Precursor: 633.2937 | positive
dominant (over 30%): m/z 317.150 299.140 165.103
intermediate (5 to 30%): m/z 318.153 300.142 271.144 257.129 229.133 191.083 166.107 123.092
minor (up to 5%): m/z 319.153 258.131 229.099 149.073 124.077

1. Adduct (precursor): [2M+H]+
2. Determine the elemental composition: C17H20N2O4
3. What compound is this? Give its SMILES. C1(C(=O)O)CC=CCC1C(=O)Nc1ccc(C)c(NC(C)=O)c1
4. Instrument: Bruker timsTOF Pro 2
5. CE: stepped 20/40/60 eV
6. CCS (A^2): 238.8
